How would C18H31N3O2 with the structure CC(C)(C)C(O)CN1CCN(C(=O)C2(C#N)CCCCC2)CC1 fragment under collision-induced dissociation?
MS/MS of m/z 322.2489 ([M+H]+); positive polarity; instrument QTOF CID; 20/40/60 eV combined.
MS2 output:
(79.0549,3)(C6H7+) (81.0706,12)(C6H9+) (98.0844,3)(C5H10N2+) (108.0814,5)(C7H10N+) (179.1183,12)(C10H15N2O+) (205.1339,17)(C12H17N2O+) (234.1608,42)(C13H20N3O+) (248.1761,16)(C14H22N3O+) (304.2386,5)(C18H30N3O+) (322.2496,100)(C18H32N3O2+)
CCS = 188.1
